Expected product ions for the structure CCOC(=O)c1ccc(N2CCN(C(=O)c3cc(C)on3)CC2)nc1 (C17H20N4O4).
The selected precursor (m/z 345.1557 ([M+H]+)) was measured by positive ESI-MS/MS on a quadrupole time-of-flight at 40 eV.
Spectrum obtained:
Dominant (over 30%) at m/z 110.0240 [C5H4NO2+],153.0662 [C7H9N2O2+],165.0662 [C8H9N2O2+],191.0819 [C10H11N2O2+],234.0876 [C11H12N3O3+],299.1143 [C15H15N4O3+].
Intermediate (5 to 30%) at m/z 109.0399 [C5H5N2O+],192.0785 [C9H10N3O2+].
CCS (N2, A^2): 181.5
